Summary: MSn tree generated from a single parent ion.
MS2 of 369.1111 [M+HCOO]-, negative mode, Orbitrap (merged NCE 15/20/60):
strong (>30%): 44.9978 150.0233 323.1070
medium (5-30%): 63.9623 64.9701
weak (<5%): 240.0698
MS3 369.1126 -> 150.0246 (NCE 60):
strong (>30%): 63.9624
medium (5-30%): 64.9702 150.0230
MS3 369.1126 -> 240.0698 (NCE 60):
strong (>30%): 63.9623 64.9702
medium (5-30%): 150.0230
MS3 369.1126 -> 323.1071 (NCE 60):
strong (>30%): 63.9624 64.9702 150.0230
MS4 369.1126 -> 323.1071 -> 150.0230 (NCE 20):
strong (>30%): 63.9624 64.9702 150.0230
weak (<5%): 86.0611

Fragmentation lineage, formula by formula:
C16H21N2O6S- -(C5H7NO3)-> C11H14NO3S-
C16H21N2O6S- -(CH2O2)-> C15H19N2O4S- -(C11H11NO)-> C4H8NO3S-
FORMULA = C15H20N2O4S
SMILES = C1COCCN1S(=O)(=O)c1ccc(C)c(C(=O)NC2CC2)c1
